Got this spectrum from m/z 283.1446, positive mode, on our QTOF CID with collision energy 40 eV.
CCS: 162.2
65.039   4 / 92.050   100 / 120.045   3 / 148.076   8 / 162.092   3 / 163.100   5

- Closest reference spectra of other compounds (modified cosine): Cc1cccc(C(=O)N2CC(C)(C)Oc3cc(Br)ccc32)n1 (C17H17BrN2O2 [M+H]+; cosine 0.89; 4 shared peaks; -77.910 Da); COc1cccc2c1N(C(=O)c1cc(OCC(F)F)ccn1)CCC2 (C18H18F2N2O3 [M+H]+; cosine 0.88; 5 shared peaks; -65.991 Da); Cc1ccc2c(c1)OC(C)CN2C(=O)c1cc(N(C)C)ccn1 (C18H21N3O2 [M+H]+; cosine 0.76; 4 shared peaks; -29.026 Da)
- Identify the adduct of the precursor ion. [M+H]+
- Formulas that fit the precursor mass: C11H24Cl2N4 (-1.7 ppm), C17H18N2O2 (+1.8 ppm), C10H15FN8O (+7.2 ppm); 22 CHNOPSFCl formulas within 10 ppm
- what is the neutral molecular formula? C17H18N2O2
- Can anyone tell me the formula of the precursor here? C17H19N2O2+
- MS2 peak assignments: 163.100 C10H13NO+; 148.076 C9H10NO+; 92.050 C6H6N+
- Mass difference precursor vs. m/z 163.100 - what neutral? C7H6NO
- Connectivity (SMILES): COc1cccc2c1N(C(=O)c1cccc(C)n1)CCC2
